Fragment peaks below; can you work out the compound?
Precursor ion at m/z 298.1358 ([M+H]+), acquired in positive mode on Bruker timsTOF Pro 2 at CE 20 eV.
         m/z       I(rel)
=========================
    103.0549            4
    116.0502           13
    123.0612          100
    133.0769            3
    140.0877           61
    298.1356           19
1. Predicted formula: C17H16FN3O
2. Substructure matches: nitrile; urea; benzene ring; aryl fluoride
3. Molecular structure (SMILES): N#Cc1ccc(CNC(=O)NCCc2cccc(F)c2)cc1
